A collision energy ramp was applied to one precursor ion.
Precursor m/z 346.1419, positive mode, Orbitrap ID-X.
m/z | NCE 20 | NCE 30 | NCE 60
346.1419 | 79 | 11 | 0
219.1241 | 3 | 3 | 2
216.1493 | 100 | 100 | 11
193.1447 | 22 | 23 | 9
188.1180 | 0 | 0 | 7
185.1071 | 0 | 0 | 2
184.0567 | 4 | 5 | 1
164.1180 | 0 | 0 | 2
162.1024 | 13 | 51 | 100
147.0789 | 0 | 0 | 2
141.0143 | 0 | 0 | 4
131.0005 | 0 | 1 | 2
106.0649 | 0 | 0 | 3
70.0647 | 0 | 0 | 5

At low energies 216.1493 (C13H18N3+) dominates the spectrum; 162.1024 (C9H12N3+) does so at high energies.
Give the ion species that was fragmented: [M+H]+. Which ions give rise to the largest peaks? 216.1493 C13H18N3+, 162.1024 C9H12N3+. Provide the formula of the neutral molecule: C17H20ClN5O. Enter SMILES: Clc1cnc(OC2CCN(c3ncnc4c3CCCC4)CC2)nc1.
